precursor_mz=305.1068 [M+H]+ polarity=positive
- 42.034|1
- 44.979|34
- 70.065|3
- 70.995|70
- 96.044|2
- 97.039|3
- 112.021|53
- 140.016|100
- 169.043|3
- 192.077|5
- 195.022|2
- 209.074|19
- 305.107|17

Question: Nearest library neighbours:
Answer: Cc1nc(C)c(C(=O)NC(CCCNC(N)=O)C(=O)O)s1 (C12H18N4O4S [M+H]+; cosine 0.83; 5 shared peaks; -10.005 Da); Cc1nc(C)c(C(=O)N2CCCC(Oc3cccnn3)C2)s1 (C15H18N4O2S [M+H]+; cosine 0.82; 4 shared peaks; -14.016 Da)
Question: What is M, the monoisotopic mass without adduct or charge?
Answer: 304.0994
Question: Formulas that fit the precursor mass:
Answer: C8H15F3N4O5 (+0.2 ppm), C14H16N4O2S (+0.4 ppm), C10H21FO7S (+1.1 ppm), C9H19F3N4S2 (-2.6 ppm); 26 CHNOPSFCl formulas within 5 ppm
Question: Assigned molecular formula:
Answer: C14H16N4O2S
Question: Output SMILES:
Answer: n1ccnc(OC2CCN(C(=O)c3sc(C)nc3C)C2)c1
Question: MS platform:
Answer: Orbitrap ID-X, MSn scans merged into one pseudo-MS2
Question: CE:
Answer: stepped or merged NCE 20/30/40/60
